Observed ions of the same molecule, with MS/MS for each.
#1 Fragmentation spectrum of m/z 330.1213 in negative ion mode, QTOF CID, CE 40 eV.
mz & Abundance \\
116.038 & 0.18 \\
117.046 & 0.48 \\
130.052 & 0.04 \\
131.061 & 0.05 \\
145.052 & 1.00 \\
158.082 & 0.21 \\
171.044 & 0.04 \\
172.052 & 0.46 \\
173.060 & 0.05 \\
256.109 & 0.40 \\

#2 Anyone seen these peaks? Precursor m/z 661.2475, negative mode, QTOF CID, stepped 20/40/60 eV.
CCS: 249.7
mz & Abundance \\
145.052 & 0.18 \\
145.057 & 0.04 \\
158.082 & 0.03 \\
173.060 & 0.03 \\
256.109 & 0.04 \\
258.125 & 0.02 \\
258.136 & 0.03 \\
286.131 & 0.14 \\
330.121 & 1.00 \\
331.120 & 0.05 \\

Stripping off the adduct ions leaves 331.1286 from 330.1213 as [M-H]-, 331.1274 from 661.2475 as [2M-H]-.
1. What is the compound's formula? C15H17N5O4
2. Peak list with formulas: from the [M-H]- precursor, 158.082 C7H12NO3-; 145.052 C7H5N4-; 130.052 C5H8NO3-
3. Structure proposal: c1(C(=O)N(CC(=O)O)C2CCOCC2)ccc(-n2cnnn2)cc1
